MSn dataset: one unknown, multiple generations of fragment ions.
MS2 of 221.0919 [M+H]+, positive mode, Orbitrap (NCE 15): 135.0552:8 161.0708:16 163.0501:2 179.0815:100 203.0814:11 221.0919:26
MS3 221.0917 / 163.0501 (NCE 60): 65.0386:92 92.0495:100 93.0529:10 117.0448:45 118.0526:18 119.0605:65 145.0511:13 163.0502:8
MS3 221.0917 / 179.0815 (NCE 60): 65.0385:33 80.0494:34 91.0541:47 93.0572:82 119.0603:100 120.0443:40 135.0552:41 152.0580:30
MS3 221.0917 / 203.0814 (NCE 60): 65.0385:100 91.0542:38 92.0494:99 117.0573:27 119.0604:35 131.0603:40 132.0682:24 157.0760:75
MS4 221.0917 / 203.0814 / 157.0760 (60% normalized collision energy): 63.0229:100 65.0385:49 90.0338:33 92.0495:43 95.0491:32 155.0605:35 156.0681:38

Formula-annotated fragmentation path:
C11H13N2O3+, minus C3H6O gives C8H7N2O2+
C11H13N2O3+, minus C2H2O gives C9H11N2O2+
C11H13N2O3+, minus H2O gives C11H11N2O2+, minus CH2O2 gives C10H9N2+
Composition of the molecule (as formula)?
C11H12N2O3
2D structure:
CC1CC(=O)Nc2cc(C(=O)O)ccc2N1
